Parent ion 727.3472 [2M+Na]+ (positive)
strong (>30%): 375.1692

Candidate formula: C21H24N2O3. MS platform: Bruker timsTOF Pro 2. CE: stepped 20/40/60 eV. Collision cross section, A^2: 269.9.
